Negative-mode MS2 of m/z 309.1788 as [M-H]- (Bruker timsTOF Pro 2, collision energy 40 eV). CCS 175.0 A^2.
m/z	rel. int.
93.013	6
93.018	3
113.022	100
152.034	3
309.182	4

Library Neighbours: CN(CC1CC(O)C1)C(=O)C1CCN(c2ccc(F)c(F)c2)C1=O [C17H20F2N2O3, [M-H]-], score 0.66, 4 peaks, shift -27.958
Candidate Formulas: C17H24F2N2O (+1.3 ppm), C11H26N4O6 (+2.7 ppm), C13H31N2O2PS (+5.5 ppm), C17H27FN2S (-5.9 ppm), C10H27N6O3P (-6.9 ppm); 19 CHNOPSFCl formulas within 10 ppm
Formula: C17H24F2N2O
Fragments: 113.022 C6H3F2-
Groups: amide; primary amine; benzene ring; aryl fluoride
Smiles: CC(NC(=O)C(N)CC1CCCCC1)c1ccc(F)c(F)c1
